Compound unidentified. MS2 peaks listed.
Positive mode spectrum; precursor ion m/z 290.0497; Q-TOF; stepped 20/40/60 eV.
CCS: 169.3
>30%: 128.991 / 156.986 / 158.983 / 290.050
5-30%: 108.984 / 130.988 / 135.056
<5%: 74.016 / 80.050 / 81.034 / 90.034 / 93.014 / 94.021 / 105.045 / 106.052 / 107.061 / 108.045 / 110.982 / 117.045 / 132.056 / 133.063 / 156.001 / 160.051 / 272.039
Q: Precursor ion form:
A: [M+H]+
Q: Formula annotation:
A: C14H9ClFN3O
Q: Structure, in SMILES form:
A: O=C(Nc1ccc2cn[nH]c2c1)c1c(F)cccc1Cl
Q: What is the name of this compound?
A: 2-chloro-6-fluoro-N-(1H-indazol-6-yl)benzamide
